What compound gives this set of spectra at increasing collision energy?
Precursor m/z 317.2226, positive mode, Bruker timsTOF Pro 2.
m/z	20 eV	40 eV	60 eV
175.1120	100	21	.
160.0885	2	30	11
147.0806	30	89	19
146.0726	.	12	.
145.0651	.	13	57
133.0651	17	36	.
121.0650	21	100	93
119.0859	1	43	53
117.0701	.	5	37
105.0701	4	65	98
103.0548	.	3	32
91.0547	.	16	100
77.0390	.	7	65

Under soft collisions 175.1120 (C12H15O+) leads; under hard collisions 91.0547 (C7H7+) leads.
adduct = [M+H]+
fragments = 175.1120 C12H15O+; 160.0885 C11H12O+; 147.0806 C10H11O+; 146.0726 C10H10O+; 145.0651 C10H9O+; 133.0651 C9H9O+; 121.0650 C8H9O+; 119.0859 C9H11+
formula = C19H28N2O2
smiles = C1CN(C(C)=O)CCC1NCc1ccc(C)cc1OCC1CC1
